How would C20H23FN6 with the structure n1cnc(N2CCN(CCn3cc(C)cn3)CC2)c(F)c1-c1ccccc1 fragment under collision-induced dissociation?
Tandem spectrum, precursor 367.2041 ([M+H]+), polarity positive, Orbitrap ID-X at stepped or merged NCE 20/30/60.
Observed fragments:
ProductMz Abund label
70.065 85 C4H8N+
216.093 293 C12H11FN3+
242.109 681 C14H13FN3+
285.151 721 C16H18FN4+
367.203 1000 C20H24FN6+
